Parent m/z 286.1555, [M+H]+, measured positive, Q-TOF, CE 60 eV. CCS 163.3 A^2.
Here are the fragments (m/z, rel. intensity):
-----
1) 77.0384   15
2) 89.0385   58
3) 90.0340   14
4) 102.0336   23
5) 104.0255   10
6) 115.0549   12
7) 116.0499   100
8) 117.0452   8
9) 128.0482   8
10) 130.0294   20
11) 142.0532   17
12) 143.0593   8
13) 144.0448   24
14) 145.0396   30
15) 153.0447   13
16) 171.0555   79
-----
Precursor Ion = C16H20N3O2+
Diagnostic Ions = 77.0384 = phenyl
Formula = C16H19N3O2
Smiles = O=C(NCCC1CCCO1)c1ccccc1-n1cccn1
